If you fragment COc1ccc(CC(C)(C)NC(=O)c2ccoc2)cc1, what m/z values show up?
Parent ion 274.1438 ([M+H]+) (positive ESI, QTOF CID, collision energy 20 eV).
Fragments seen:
strong (>30%): 163.112 [C11H15O+] 112.040 [C5H6NO2+]
medium (5-30%): 121.066 [C8H9O+] 95.013 [C5H3O2+]
weak (<5%): 135.081
